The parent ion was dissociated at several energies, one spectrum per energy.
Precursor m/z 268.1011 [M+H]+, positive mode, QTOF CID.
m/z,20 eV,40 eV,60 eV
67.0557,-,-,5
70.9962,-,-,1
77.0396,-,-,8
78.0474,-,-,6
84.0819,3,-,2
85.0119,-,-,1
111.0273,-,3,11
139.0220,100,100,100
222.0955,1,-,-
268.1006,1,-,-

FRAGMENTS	139.0220 C7H7OS+, 111.0273 C6H7S+
FORMULA	C13H17NO3S
SMILES	Cc1cc(C(=O)N2CCCCC2C(=O)O)sc1C
